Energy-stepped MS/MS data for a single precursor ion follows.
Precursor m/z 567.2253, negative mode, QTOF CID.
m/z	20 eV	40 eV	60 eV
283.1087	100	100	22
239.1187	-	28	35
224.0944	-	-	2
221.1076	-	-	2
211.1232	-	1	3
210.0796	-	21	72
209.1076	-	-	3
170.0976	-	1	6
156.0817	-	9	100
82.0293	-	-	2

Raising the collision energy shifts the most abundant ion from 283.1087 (C16H15N2O3-) to 156.0817 (C11H10N-).
Adduct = [2M-H]-
Fragments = 283.1087 C16H15N2O3-, 239.1187 C15H15N2O-, 156.0817 C11H10N-
Formula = C16H16N2O3
Smiles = Cc1ccc2nc(C)c(C(=O)NC3(C(=O)O)CC3)cc2c1
